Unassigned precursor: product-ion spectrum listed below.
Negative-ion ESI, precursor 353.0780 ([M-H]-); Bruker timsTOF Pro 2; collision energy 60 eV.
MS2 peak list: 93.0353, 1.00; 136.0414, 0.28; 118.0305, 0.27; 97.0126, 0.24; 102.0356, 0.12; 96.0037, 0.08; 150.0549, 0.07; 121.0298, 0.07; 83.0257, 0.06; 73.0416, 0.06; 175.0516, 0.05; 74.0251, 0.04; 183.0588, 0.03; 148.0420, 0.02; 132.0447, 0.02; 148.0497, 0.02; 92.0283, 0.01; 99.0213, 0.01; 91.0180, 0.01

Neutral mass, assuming [M-H]-: 353.0780 + 1.0073 = 354.0853 Da.
Of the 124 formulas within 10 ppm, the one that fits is C16H16F2N2O3S (+0.9 ppm, RDBE 9).
How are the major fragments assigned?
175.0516 C9H7N2O2-, loss of C7H8F2OS
150.0549 C8H8NO2-, loss of C8H7F2NOS
121.0298 C7H5O2-, loss of C9H10F2N2OS
96.0037 C5H4S-, loss of C11H11F2N2O3
73.0416 C2H5N2O-, loss of C14H10F2O2S
The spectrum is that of 2-{[2-(difluoromethoxy)phenyl]formamido}-N-[2-(thiophen-2-yl)ethyl]acetamide, C16H16F2N2O3S, SMILES O(c1ccccc1C(=O)NCC(=O)NCCc1cccs1)C(F)F.
